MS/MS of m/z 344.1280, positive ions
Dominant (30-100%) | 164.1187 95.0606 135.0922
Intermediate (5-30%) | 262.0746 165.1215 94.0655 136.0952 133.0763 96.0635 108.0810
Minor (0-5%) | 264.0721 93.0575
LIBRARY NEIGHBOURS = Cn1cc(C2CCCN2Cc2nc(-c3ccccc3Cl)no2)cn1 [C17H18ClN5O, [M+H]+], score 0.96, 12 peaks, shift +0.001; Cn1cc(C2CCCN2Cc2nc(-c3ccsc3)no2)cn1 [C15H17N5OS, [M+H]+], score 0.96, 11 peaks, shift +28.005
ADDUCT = [M+H]+
NEUTRAL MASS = 343.1200
FORMULA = C17H18ClN5O
SMILES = Cn1cc(C2CCCN2Cc2nc(-c3cccc(Cl)c3)no2)cn1
INSTRUMENT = Bruker timsTOF Pro 2
COLLISION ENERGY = 20/40/60 eV combined
CCS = 184.2
